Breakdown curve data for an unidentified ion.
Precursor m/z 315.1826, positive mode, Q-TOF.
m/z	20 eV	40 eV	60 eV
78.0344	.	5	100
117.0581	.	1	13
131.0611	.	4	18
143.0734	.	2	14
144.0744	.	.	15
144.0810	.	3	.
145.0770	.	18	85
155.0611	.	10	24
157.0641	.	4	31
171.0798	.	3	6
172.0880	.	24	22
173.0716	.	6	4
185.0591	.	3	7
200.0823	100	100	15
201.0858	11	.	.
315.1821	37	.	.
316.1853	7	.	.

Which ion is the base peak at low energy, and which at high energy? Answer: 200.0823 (C11H10N3O+) and 78.0344 (C5H4N+), respectively.
Q: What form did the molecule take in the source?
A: [M+H]+
Q: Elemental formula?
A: C17H22N4O2
Q: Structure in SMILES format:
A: CCc1c(C(=O)N2CC(C)OC(C)C2)cnn1-c1ccccn1
